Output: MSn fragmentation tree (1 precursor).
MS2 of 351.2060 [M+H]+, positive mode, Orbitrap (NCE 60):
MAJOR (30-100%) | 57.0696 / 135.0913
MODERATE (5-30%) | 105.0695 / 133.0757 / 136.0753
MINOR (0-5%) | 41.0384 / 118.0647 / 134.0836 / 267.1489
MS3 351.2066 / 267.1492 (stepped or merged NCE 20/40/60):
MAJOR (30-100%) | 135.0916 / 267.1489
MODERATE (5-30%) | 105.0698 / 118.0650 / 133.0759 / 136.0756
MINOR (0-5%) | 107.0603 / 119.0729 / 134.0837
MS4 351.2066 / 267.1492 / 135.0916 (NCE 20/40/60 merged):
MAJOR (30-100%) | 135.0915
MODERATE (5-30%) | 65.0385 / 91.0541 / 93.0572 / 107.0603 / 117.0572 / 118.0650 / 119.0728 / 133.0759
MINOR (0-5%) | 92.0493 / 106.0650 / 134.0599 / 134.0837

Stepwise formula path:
C22H27N2O2+, minus C5H8O gives C17H19N2O+, minus C9H8O gives C8H11N2+
1. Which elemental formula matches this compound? C22H26N2O2
2. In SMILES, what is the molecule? Cc1cccc(CC(=O)Nc2ccc3c(c2)N(C(=O)C(C)(C)C)CC3)c1
